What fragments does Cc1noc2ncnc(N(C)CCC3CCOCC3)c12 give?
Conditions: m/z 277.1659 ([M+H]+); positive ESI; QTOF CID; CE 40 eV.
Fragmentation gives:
TALL (over 30%): [109.0402, 138.0668, 162.0669 [C8H8N3O+], 162.0918, 163.0620 [C7H7N4O+], 165.0777 [C7H9N4O+], 188.0831 [C10H10N3O+], 202.0980 [C11H12N3O+]]
MEDIUM (5 to 30%): [82.0297, 83.0497 [C5H7O+], 147.0674 [C7H7N4+], 150.0669, 177.0778 [C8H9N4O+], 189.1025, 190.0968 [C10H12N3O+], 191.0935 [C9H11N4O+], 200.0817 [C11H10N3O+], 233.1287, 246.1239 [C13H16N3O2+]]
CCS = 168.5
